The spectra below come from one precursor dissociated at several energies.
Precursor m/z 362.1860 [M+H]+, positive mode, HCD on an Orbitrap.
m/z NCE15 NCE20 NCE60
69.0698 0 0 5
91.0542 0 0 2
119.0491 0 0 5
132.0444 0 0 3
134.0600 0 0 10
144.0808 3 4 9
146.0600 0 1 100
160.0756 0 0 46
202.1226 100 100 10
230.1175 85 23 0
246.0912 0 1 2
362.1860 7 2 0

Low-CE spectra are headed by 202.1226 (C13H16NO+); high-CE spectra are headed by 146.0600 (C9H8NO+).
Fragments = 230.1175 C14H16NO2+, 202.1226 C13H16NO+, 160.0756 C10H10NO+, 146.0600 C9H8NO+
Formula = C22H23N3O2
Smiles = CC(C)CC(C(=O)Nc1cccc2[nH]ccc12)N1Cc2ccccc2C1=O
